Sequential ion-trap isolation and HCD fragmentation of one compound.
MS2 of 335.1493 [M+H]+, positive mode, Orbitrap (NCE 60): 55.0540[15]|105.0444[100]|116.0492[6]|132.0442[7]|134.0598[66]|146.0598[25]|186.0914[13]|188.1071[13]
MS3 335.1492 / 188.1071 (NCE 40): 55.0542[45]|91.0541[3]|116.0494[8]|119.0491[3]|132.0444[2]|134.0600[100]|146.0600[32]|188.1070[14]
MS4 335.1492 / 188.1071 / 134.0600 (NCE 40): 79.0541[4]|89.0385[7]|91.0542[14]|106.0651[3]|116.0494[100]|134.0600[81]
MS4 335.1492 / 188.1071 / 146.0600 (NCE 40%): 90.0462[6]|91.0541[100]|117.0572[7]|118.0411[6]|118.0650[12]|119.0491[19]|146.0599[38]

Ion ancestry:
C19H19N4O2+, minus C7H5N3O gives C12H14NO+, minus C4H6 gives C8H8NO+
C19H19N4O2+, minus C7H5N3O gives C12H14NO+, minus C3H6 gives C9H8NO+
formula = C19H18N4O2
smiles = C(C)(C)C(c1nc(-c2cccnc2)no1)N1Cc2ccccc2C1=O
